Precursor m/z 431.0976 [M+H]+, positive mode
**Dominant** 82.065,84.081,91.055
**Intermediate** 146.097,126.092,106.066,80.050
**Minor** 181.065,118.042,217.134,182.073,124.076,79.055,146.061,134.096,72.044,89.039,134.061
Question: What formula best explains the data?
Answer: C21H23BrN2O3
Question: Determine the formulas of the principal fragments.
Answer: 146.097 C10H12N+, 126.092 C7H12NO+, 91.055 C7H7+, 84.081 C5H10N+, 82.065 C5H8N+
Question: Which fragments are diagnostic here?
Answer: 91.055 = benzyl/tropylium, 84.081 = tetrahydropyridinium (piperidine type)
Question: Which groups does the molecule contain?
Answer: amide, benzene ring, piperidine, aryl bromide
Question: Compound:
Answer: N-(1-acetylpiperidin-4-yl)-2-(2-bromophenoxy)-2-phenylacetamide
Question: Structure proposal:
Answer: CC(=O)N1CCC(NC(=O)C(Oc2ccccc2Br)c2ccccc2)CC1
Question: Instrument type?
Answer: Bruker timsTOF Pro 2
Question: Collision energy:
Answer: 60 eV
Question: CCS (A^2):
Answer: 190.4
